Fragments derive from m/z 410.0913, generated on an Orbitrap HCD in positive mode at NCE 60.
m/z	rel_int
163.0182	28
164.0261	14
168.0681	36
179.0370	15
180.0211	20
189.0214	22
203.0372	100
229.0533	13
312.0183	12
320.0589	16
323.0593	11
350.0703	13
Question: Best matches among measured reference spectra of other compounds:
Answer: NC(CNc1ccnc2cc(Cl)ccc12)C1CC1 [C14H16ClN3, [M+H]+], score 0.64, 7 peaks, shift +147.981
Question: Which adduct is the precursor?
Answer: [M+H]+
Question: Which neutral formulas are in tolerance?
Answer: C15H19F3N3O3PS (+0.8 ppm), C21H16ClN3O4 (+2.7 ppm), C20H11N9S (-4.4 ppm), C12H20N5O7PS (+4.7 ppm); 103 CHNOPSFCl formulas within 5 ppm
Question: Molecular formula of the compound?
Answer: C21H16ClN3O4
Question: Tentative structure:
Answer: COc1cccc(OC)c1-c1cc(C(=O)O)nn1-c1ccnc2cc(Cl)ccc12
Question: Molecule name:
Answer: 1-(7-Chloroquinolin-4-yl)-5-(2,6-dimethoxyphenyl)-1H-pyrazole-3-carboxylic acid
